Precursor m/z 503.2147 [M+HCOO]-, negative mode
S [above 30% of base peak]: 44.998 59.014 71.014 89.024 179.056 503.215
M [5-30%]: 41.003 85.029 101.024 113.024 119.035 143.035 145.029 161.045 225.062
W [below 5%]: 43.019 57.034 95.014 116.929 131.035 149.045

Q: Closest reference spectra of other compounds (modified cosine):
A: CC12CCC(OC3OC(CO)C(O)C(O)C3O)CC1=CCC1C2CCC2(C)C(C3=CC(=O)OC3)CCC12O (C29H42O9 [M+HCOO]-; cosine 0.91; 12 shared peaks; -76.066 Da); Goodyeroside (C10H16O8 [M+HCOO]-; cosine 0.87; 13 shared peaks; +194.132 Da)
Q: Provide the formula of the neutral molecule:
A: C22H34O10
Q: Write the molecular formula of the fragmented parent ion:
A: C23H35O12-
Q: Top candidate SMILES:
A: C=C(C(=O)OC)C1CCC2(C)C(OC3OC(CO)C(O)C(O)C3O)CC(=O)C(C)C2C1O
Q: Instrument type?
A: Orbitrap ID-X, MSn scans merged into one pseudo-MS2
Q: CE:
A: NCE 15/20/40/60 merged
